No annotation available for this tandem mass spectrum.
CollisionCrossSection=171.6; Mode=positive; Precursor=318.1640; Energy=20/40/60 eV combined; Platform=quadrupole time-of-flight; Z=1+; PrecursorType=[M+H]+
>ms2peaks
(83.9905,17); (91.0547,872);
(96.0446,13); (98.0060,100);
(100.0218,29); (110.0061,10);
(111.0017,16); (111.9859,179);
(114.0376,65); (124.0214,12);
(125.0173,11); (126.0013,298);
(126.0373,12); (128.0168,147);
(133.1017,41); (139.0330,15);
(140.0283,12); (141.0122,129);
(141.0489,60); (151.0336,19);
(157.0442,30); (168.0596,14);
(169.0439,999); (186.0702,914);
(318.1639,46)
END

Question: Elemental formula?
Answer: C17H23N3OS
Question: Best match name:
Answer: 2-(aminomethyl)-N-ethyl-N-(1-phenylbutan-2-yl)-1,3-thiazole-4-carboxamide
Question: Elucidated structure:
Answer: CCC(Cc1ccccc1)N(CC)C(=O)c1csc(CN)n1
